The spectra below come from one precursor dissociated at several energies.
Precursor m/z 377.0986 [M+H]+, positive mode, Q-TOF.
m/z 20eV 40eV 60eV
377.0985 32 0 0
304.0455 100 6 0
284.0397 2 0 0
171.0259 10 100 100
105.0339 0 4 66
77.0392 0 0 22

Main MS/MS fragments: 304.0455 C12H12F2NO4S+; 105.0339 C7H5O+. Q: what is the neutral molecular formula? C15H18F2N2O5S. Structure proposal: CNC(=O)CC1CS(=O)(=O)CCN1Cc1cccc2c1OC(F)(F)O2.
